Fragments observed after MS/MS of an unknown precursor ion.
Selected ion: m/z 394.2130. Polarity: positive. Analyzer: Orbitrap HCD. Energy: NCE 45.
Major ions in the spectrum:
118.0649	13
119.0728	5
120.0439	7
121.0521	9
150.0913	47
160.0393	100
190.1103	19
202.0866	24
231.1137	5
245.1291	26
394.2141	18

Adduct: [M+H]+
Formula: C23H27N3O3
Smiles: COc1ccccc1N1CCN(CCCCN2C(=O)c3ccccc3C2=O)CC1
